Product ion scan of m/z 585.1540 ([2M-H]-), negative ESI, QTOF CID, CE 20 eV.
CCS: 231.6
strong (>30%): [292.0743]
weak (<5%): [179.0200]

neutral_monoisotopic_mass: 293.0812
Elemental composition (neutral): C13H12FN3O4
Annotate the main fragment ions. 292.0743 C13H11FN3O4-
